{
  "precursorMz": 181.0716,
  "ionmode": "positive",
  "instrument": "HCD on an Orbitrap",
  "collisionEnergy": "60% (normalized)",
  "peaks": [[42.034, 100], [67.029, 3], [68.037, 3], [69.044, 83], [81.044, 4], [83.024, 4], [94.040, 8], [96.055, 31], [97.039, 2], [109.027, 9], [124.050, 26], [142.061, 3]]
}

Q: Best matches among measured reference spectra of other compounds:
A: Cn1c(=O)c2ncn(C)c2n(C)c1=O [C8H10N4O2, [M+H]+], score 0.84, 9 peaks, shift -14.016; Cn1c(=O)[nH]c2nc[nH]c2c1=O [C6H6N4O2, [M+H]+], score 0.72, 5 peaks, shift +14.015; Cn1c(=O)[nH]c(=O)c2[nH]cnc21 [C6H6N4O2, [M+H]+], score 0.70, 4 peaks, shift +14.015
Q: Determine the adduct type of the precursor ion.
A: [M+H]+
Q: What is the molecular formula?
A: C7H8N4O2
Q: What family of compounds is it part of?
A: Purines and purine derivatives
Q: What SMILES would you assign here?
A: n1c[nH]c2c(=O)n(C)c(=O)n(C)c12
Q: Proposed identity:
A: theophylline
Q: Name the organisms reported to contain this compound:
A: Paullinia cupana, Ilex paraguariensis, Theobroma cacao, Camellia sinensis and 11 more
